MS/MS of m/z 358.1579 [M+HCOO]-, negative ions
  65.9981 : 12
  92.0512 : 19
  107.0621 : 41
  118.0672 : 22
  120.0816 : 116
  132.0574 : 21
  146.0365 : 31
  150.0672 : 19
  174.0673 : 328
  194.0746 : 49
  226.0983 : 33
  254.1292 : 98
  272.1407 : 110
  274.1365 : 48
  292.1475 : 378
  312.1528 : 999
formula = C15H21F2N3O2
precursor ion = C16H22F2N3O4-
neutral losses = CH2O2 (formic acid from the adduct) to 312.1528
smiles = O=C(NCC(F)(F)C1(O)CCCCC1)c1n[nH]c2c1CCC2
instrument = Bruker timsTOF Pro 2
collision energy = stepped 20/40/60 eV
ccs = 182.4
